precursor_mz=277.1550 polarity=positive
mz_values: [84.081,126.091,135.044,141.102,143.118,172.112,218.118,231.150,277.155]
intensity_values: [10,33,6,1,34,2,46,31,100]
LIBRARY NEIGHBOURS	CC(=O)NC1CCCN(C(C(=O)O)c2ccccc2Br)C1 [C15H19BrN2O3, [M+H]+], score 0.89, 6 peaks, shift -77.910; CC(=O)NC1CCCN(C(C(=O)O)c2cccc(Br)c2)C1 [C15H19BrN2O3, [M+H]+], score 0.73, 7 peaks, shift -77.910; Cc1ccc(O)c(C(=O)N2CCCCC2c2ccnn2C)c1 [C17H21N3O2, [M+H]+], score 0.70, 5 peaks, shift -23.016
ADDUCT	[M+H]+
NEUTRAL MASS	276.1474
CANDIDATE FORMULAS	C15H20N2O3 (+1.2 ppm), C13H22F2N2S (+2.0 ppm), C10H21ClN6O (+4.3 ppm), C13H25O4P (-4.8 ppm); 7 CHNOPSFCl formulas within 5 ppm
FORMULA	C15H20N2O3
FRAGMENTS	218.118 C13H16NO2+; 143.118 C7H15N2O+; 126.091 C7H12NO+
DIAGNOSTIC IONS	84.081 = tetrahydropyridinium (piperidine type)
SMILES	CC(=O)NC1CCCN(C(C(=O)O)c2ccccc2)C1
INSTRUMENT	Orbitrap ID-X
COLLISION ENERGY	NCE 20%
